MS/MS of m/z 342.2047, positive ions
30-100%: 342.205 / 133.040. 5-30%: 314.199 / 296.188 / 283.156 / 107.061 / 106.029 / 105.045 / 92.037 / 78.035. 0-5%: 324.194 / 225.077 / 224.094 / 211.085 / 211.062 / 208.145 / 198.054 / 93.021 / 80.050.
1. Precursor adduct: [M+H]+
2. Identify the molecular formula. C17H23N7O
3. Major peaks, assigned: 133.040 C7H5N2O+; 107.061 C6H7N2+; 105.045 C6H5N2+
4. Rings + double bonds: 10
5. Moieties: amide, pyridine, pyrazole
6. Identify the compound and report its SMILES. CC(Cc1cc(NC(=O)c2cnc3c(c2)nnn3C)[nH]n1)C(C)(C)C
7. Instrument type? Bruker timsTOF Pro 2
8. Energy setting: stepped 20/40/60 eV
9. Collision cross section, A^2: 197.5
